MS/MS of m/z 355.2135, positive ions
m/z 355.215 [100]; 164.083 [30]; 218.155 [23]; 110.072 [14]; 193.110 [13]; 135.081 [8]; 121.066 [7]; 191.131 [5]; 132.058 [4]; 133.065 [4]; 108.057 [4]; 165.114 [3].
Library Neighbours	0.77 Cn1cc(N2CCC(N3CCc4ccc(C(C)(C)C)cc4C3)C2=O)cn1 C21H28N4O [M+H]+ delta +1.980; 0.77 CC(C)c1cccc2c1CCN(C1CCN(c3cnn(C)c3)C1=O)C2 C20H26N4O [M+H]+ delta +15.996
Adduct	[M+H]+
Neutral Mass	354.2056
Formula	C20H26N4O2
Smiles	CCCOc1ccc2c(c1)CCN(C1CCN(c3cnn(C)c3)C1=O)C2
Name	1-(1-methyl-1H-pyrazol-4-yl)-3-(6-propoxy-1,2,3,4-tetrahydroisoquinolin-2-yl)pyrrolidin-2-one
Instrument	Bruker timsTOF Pro 2
Collision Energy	stepped 20/40/60 eV
Ccs	196.8
